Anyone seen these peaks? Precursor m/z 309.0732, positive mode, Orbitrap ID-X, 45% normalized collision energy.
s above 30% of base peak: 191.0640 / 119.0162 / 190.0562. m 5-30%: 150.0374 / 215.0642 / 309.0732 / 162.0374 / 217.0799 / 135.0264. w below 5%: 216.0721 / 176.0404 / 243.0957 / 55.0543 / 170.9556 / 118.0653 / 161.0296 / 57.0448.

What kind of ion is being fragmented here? [M+H]+. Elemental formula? C14H16N2O2S2. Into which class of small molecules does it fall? Organonitrogen compounds / Amines. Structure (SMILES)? CN(c1nc(-c2ccccc2)cs1)C1CCS(=O)(=O)C1. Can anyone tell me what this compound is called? 3-[methyl(4-phenyl(1,3-thiazol-2-yl))amino]thiolane-1,1-dione.
